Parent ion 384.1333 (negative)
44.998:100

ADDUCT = [M+HCOO]-
CANDIDATE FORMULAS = C9H21F4N5O2S (-0.3 ppm), C16H22ClN3O3 (+0.4 ppm), C14H18FN5O4 (+2.4 ppm), C10H23ClN7O2P (+3.4 ppm), C8H20F3N5O6 (-4.3 ppm); 24 CHNOPSFCl formulas within 5 ppm
FORMULA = C16H22ClN3O3
PRECURSOR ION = C17H23ClN3O5-
SMILES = Cc1cc(Cl)ccc1OC(C)C(=O)N1CCCN(C(N)=O)CC1
INSTRUMENT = Orbitrap ID-X
COLLISION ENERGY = NCE 60
